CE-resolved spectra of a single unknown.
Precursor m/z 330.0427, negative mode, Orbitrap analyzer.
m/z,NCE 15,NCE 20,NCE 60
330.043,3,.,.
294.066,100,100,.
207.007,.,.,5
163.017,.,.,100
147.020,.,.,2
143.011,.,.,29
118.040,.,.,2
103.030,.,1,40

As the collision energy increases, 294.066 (C14H8F4N3-) gives way to 163.017 (C7H3F4-) as the dominant ion.
- Give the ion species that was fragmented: [M+Cl]-
- For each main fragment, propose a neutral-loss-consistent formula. 294.066 C14H8F4N3-, 163.017 C7H3F4-, 143.011 C7H2F3-, 103.030 C6H3N2-
- Give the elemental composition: C14H9F4N3
- Top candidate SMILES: N#Cc1ccc(NCc2cc(F)cc(C(F)(F)F)c2)cn1
